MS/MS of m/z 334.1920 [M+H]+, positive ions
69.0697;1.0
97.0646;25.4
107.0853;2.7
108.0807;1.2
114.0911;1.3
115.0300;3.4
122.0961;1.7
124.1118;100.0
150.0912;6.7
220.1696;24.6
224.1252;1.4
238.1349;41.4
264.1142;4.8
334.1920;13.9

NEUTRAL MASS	333.1853
FORMULA	C18H24FN3O2
SMILES	CC1(C)CC1C(=O)N1CC2CCCC2(COc2ncc(F)cn2)C1
INSTRUMENT	Orbitrap ID-X
COLLISION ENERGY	NCE 30%
